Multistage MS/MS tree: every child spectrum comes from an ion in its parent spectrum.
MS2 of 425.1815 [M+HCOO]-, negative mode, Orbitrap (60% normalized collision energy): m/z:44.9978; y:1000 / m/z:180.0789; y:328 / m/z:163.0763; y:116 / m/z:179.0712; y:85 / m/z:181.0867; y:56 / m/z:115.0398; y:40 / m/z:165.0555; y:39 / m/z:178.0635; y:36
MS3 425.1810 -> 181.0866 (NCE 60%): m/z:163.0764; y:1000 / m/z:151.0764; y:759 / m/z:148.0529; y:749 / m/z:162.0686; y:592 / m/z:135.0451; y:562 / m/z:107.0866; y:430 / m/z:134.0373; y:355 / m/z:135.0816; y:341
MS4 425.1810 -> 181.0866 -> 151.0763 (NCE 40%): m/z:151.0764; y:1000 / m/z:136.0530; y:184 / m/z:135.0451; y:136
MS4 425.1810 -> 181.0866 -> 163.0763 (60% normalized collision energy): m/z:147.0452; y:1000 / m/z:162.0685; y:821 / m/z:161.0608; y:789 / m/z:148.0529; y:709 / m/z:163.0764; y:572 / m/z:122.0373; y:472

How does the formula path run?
C21H29O9- -(C11H16O6)-> C10H13O3- -(CH2O)-> C9H11O2-
C21H29O9- -(C11H16O6)-> C10H13O3- -(H2O)-> C10H11O2-
{"formula": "C20H28O7", "smiles": "C1=C(CO)C(=O)C(OC(=O)C(C)=CCO)C(C(C)C)C1OC(=O)C(C)=CC"}
